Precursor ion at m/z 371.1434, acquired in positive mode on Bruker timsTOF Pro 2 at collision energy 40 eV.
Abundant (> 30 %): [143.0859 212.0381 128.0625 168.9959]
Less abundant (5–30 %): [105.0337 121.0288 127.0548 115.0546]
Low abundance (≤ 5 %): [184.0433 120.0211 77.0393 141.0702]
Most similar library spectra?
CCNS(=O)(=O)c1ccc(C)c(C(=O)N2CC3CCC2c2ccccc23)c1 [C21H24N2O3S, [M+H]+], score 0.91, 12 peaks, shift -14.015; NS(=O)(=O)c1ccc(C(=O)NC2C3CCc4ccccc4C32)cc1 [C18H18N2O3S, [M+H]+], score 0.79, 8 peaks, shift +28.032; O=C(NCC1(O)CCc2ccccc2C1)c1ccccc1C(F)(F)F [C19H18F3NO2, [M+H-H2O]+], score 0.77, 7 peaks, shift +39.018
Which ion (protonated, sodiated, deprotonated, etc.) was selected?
[M+H]+
Neutral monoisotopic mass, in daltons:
370.1351
Which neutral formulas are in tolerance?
C20H22N2O3S (+2.7 ppm), C16H22N2O8 (-4.0 ppm), C18H24FO5P (+4.3 ppm), C10H17F3N8O4 (+9.8 ppm); 103 CHNOPSFCl formulas within 10 ppm
Determine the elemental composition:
C20H22N2O3S
Can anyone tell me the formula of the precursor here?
C20H23N2O3S+
Peak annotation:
212.0381 C9H10NO3S+; 168.9959 C7H5O3S+; 143.0859 C11H11+; 128.0625 C10H8+; 105.0337 C7H5O+
Diagnostic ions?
105.0337 = benzoyl, 77.0393 = phenyl
Putative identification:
N-{1H,1aH,2H,3H,7bH-cyclopropa[a]naphthalen-1-yl}-3-(dimethylsulfamoyl)benzamide
Putative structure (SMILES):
CN(C)S(=O)(=O)c1cccc(C(=O)NC2C3CCc4ccccc4C32)c1
